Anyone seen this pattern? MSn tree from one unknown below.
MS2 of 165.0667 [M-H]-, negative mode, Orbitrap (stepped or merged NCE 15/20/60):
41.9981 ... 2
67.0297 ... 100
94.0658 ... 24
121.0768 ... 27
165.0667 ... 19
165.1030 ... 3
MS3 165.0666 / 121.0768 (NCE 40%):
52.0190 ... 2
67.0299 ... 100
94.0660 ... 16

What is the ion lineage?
C8H9N2O2-, minus CO2 gives C7H9N2-
1. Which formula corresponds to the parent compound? C8H10N2O2
2. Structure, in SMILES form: O=C(O)c1ccnn1CC1CC1
